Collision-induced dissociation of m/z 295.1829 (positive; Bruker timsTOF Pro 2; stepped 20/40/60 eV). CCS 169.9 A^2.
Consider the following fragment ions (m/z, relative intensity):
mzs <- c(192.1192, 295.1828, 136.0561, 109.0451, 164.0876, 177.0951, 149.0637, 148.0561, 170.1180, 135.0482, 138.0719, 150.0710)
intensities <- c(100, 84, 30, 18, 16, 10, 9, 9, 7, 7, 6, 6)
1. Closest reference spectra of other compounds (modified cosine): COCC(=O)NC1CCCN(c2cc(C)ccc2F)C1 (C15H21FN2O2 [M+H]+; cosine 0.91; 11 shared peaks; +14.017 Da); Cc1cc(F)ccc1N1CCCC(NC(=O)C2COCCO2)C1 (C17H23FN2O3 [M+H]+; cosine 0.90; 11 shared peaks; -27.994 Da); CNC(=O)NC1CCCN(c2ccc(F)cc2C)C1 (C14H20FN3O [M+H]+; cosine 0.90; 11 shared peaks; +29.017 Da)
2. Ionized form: [M+H]+
3. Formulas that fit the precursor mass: C13H24F2N2O3 (+0.4 ppm), C16H23FN2O2 (+4.3 ppm), C11H21F3N6 (-8.0 ppm), C14H31O2PS (-8.9 ppm), C21H23F (-9.4 ppm); 16 CHNOPSFCl formulas within 10 ppm
4. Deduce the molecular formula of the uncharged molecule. C16H23FN2O2
5. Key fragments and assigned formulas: 192.1192 C12H15FN+, 136.0561 C8H7FN+, 109.0451 C7H6F+
6. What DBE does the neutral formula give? 6
7. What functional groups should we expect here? amide, aniline nitrogen, benzene ring, piperidine, aryl fluoride
8. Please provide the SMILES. CCOCC(=O)NC1CCCN(c2ccc(F)cc2C)C1
